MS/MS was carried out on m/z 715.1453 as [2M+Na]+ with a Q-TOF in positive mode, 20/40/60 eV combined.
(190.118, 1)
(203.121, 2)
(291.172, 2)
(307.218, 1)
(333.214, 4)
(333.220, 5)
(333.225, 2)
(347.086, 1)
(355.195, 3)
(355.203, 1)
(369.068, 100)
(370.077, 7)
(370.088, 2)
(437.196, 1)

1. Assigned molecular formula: C17H15FN2O3S
